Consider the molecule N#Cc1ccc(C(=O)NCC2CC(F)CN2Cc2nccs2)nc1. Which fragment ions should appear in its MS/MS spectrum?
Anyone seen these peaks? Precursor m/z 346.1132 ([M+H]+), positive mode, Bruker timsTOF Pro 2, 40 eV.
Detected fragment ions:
<pre>
232.089[100]
261.115[42]
94.066[31]
114.072[28]
102.072[26]
131.025[16]
241.110[15]
98.007[11]
212.083[10]
103.030[9]
160.052[6]
186.067[5]
</pre>
